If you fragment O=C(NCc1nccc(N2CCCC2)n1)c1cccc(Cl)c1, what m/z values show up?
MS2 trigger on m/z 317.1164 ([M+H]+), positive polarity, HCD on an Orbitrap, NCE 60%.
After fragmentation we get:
(70.065 100) "C4H8N+";(93.044 14) "C5H5N2+";(107.060 2);(108.080 8) "C7H10N+";(122.084 2);(129.010 10);(138.994 66) "C7H4ClO+";(139.006 10);(162.102 15) "C9H12N3+";(178.121 2) "C9H14N4+";(299.106 6) "C16H16ClN4+".
